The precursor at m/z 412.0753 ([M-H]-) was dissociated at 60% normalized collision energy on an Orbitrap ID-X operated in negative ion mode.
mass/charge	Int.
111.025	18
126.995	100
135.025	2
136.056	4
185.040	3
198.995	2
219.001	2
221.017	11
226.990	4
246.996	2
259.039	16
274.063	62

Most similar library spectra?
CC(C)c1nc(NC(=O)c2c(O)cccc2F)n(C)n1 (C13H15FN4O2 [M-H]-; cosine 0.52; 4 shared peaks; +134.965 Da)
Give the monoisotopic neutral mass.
413.0830
Possible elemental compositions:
C15H25ClNO6PS (-0.7 ppm), C22H17ClFNO4 (-1.1 ppm), C13H19ClF2N5O4P (-1.3 ppm), C9H25Cl2N7O3S2 (-2.8 ppm), C17H20ClN3O5S (+3.3 ppm); 119 CHNOPSFCl formulas within 5 ppm
Which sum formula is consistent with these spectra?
C22H17ClFNO4
Major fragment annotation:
274.063 C15H13ClNO2-; 226.990 C13H4ClO2-; 126.995 C6H4ClO-; 111.025 C6H4FO-
Chemotaxonomic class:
Benzenoids > Benzene and substituted derivatives > Benzoic acids and derivatives
Assigned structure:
C(=O)(NC(C)c1ccc(C(=O)O)cc1)c1cc(Cl)ccc1Oc1ccc(F)cc1
